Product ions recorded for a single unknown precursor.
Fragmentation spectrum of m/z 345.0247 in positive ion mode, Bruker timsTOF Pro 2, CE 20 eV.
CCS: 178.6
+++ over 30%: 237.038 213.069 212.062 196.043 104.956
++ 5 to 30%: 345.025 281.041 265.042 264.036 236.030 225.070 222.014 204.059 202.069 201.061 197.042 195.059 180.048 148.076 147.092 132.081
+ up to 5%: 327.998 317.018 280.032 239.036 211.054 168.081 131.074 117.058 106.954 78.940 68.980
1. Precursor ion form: [M+H]+
2. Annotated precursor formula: C12H14ClN4O2S2+
3. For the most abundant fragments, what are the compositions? 225.070 C10H13N2O2S+, 213.069 C9H13N2O2S+, 212.062 C9H12N2O2S+, 196.043 C9H10NO2S+, 132.081 C9H10N+
4. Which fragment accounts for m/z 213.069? C9H13N2O2S+
5. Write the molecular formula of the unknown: C12H13ClN4O2S2
6. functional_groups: aniline nitrogen; sulfonamide; benzene ring; aryl chloride
7. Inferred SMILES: c1(Cl)snnc1CN1c2ccc(S(N)(=O)=O)cc2CC1C
